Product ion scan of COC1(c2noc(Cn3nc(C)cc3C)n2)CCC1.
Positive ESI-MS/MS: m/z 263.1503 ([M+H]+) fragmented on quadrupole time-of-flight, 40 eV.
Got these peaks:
- small peaks: 92.0502 [C6H6N+], 80.0505 [C5H6N+], 68.0499
- mid-size peaks: 82.0655, 79.0546
- big peaks: 109.0765 [C6H9N2+], 85.0654 [C5H9O+]
Ion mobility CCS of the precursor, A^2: 162.1
